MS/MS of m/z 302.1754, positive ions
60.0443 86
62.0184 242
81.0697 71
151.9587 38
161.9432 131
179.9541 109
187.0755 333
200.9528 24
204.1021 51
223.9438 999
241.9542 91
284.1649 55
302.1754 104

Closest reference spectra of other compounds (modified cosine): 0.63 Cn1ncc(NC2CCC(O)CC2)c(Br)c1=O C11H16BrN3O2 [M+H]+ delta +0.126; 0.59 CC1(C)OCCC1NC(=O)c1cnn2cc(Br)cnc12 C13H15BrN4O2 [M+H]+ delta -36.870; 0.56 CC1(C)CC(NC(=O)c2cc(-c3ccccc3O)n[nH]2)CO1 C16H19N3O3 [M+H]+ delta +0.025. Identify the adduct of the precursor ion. [M+H-2H2O]+. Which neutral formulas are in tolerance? C18H27NO5 (+1.0 ppm), C19H31NS2 (-1.6 ppm), C16H29F2NO2S (+1.6 ppm); 12 CHNOPSFCl formulas within 5 ppm. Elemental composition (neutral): C18H27NO5. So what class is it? Benzenoids > Benzene and substituted derivatives. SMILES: CC(C)(O)CC(CO)NC(=O)CC(O)CC(=O)Cc1ccccc1. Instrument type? Orbitrap ID-X. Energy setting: NCE 20.
